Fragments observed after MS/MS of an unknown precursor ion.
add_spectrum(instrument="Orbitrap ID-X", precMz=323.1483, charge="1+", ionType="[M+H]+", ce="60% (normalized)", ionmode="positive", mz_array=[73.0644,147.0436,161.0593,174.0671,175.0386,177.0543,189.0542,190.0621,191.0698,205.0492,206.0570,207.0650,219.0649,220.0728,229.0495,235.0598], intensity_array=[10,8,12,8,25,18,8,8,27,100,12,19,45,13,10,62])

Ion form [M+H]+; neutral M computed as 323.1483 - 1.0073 = 322.1410.
Considering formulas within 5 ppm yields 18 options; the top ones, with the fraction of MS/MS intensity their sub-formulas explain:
C15H24F2O3S -1.2 ppm, 75%
C17H22O6 -1.9 ppm, 97%
C10H19FN6O5 +2.9 ppm, 81%
C10H22N6O4S -4.0 ppm, 81%
Selected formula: C17H22O6 (error -1.9 ppm, RDBE 7).
Assigned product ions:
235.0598 C12H11O5+, loss of C5H12O
220.0728 C12H12O4+, loss of C5H11O2
219.0649 C12H11O4+, loss of C5H12O2
207.0650 C11H11O4+, loss of C6H12O2
205.0492 C11H9O4+, loss of C6H14O2
191.0698 C11H11O3+, loss of C6H12O3
177.0543 C10H9O3+, loss of C7H14O3
175.0386 C10H7O3+, loss of C7H16O3
161.0593 C10H9O2+, loss of C7H14O4
Substructures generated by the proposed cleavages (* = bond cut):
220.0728 *Cc1c(OC)cc2oc(=O)ccc2c1OC
219.0649 *Cc1c(OC)cc2oc(=O)ccc2c1OC
207.0650 *c1c(OC)cc2oc(=O)ccc2c1OC
205.0492 *c1c(OC)cc2oc(=O)ccc2c1OC
Record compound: 6-[(2S)-2-hydroxy-3-methoxy-3-methylbutyl]-5,7-dimethoxychromen-2-one [C17H22O6] COc1c(CC(O)C(C)(C)OC)c(OC)cc2oc(=O)ccc12
How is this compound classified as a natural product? Shikimates and Phenylpropanoids; Coumarins; Simple coumarins
Organism(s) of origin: Toddalia asiatica
